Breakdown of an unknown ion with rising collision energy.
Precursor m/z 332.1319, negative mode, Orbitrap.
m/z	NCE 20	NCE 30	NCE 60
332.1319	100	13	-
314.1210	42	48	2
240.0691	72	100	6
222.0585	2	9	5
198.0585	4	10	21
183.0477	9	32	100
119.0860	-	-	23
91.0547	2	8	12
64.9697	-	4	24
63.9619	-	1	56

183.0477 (C9H11O2S-) becomes the base peak at high energy, while 332.1319 (C18H22NO3S-) holds that role at low energy.
1. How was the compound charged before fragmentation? [M-H]-
2. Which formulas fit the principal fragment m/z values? 314.1210 C18H20NO2S-, 240.0691 C11H14NO3S-, 198.0585 C9H12NO2S-, 183.0477 C9H11O2S-, 119.0860 C9H11-, 91.0547 C7H7-, 64.9697 HO2S-, 63.9619 O2S-
3. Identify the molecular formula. C18H23NO3S
4. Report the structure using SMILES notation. c1ccccc1CC(O)CNS(=O)(=O)c1cc(C)c(C)cc1C
